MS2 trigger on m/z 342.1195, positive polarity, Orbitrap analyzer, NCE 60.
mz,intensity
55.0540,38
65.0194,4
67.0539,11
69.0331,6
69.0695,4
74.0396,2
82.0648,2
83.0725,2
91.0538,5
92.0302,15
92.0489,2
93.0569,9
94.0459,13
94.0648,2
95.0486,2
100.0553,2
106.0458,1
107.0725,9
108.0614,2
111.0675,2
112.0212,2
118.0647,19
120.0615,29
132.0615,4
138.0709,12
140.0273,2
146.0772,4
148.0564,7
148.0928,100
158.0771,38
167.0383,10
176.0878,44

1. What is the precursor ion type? [M+H]+
2. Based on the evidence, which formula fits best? C14H17F2N5OS
3. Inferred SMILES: O=C(Nc1cn[nH]c1-c1nccs1)C1CCN(CC(F)F)CC1
